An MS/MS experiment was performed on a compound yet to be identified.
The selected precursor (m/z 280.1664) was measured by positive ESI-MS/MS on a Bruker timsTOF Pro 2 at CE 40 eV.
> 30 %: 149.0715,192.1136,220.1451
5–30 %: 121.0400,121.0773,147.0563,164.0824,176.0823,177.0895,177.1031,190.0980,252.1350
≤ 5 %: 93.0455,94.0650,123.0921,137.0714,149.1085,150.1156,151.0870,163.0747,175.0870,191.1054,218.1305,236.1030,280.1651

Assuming [M+H]+, what neutral mass results? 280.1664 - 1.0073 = 279.1591 Da.
Tolerance 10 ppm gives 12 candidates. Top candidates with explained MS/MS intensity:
C14H21N3O3 +3.0 ppm, 97%
C9H22ClN7O +6.0 ppm, 50%
C8H22N7O2P +6.7 ppm, 54%
C9H19F2N7O -10.0 ppm, 52%
The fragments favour C14H21N3O3 (+3.0 ppm; RDBE 6).
How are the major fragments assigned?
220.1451 C12H18N3O+, loss of C2H4O2
192.1136 C10H14N3O+, loss of C4H8O2
190.0980 C10H12N3O+, loss of C4H10O2
177.1031 C10H13N2O+, loss of C4H9NO2
176.0823 C9H10N3O+, loss of C5H12O2
164.0824 C8H10N3O+, loss of C6H12O2
149.0715 C8H9N2O+, loss of C6H13NO2
147.0563 C8H7N2O+, loss of C6H15NO2
121.0400 C6H5N2O+, loss of C8H17NO2
The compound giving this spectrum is methyl (2S)-2-{[6-(diethylamino)pyridin-3-yl]formamido}propanoate, C14H21N3O3, SMILES CCN(CC)c1ccc(C(=O)NC(C)C(=O)OC)cn1.
